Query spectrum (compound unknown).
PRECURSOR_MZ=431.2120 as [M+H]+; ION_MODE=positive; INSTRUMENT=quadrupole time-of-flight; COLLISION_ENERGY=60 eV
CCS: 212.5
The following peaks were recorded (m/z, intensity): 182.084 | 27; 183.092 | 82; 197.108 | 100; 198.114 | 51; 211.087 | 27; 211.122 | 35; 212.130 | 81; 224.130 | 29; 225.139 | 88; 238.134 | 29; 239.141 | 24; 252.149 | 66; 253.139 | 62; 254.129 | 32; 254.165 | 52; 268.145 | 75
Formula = C22H30N4O3S
Groups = amide, aniline nitrogen, sulfonamide, benzene ring, pyridine, piperidine
Smiles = c1ncc(C(=O)N2CCC(N(C)S(=O)(=O)CC)CC2)cc1-c1ccc(N(C)C)cc1
